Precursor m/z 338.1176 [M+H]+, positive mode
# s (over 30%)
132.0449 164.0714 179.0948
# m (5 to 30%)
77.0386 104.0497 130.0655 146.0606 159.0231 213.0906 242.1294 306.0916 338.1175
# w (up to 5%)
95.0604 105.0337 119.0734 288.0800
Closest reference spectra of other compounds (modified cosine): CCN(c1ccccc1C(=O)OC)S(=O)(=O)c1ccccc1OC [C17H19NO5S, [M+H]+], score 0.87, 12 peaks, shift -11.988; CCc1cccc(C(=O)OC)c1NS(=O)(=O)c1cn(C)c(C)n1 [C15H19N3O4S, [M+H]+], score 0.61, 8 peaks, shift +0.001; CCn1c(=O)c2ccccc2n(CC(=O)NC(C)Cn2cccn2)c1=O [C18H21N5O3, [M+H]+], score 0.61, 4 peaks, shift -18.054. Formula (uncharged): C15H19N3O4S. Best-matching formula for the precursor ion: C15H20N3O4S+. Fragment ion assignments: 306.0916 C14H16N3O3S+, 179.0948 C10H13NO2+, 164.0714 C9H10NO2+, 146.0606 C9H8NO+, 132.0449 C8H6NO+. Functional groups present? ester, methoxy, aniline nitrogen, sulfonamide, benzene ring, imidazole. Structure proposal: CCN(c1ccccc1C(=O)OC)S(=O)(=O)c1cn(C)c(C)n1. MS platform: Bruker timsTOF Pro 2. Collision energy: stepped 20/40/60 eV. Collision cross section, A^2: 172.6.
